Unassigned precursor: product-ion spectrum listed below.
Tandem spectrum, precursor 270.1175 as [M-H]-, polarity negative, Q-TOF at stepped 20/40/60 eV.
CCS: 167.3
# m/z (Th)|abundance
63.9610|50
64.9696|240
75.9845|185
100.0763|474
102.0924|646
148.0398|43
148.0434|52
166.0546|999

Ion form [M-H]-; neutral M computed as 270.1175 + 1.0073 = 271.1248.
15 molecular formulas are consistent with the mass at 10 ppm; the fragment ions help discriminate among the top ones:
C11H15F2N5O +1.1 ppm, 82%
C13H21NO3S +2.1 ppm, 91%
C10H22FNO4S -2.1 ppm, 90%
Formula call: C13H21NO3S | +2.1 ppm | RDBE 4
Fragment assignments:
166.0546 C5H12NO3S-, loss of C8H8
148.0434 C5H10NO2S-, loss of C8H10O
102.0924 C5H12NO-, loss of C8H8O2S
100.0763 C5H10NO-, loss of C8H10O2S
75.9845 CH2NOS-, loss of C12H18O2
64.9696 HO2S-, loss of C13H19NO
63.9610 O2S-, loss of C13H20NO
Matched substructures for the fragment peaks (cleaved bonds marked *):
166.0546 *S(=O)(=O)NCC(O)C(C)C
148.0434 *C(CNS(*)(=O)=O)C(C)C
102.0924 *NCC(O)C(C)C
100.0763 *NCC(O)C(C)C
With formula C13H21NO3S, the structure that explains the spectrum is CC(C)C(O)CNS(=O)(=O)CCc1ccccc1.
